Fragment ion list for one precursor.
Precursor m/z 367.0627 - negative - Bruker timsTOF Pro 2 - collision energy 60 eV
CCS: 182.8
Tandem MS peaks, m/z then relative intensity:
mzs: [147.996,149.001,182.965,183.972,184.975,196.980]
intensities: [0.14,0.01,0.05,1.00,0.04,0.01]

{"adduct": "[M-H]-", "formula": "C17H18Cl2N2O3", "smiles": "O=C(c1[nH]c2ccc(Cl)cc2c1Cl)N1CCOC2(CCOCC2)C1"}
